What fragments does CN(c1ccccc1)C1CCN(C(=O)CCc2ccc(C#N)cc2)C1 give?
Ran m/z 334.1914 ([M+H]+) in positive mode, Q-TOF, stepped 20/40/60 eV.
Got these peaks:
334.1922 (1.00); 70.0654 (0.49); 227.1185 (0.33); 108.0811 (0.29); 130.0655 (0.29); 132.0812 (0.25); 93.0575 (0.19); 103.0544 (0.14)
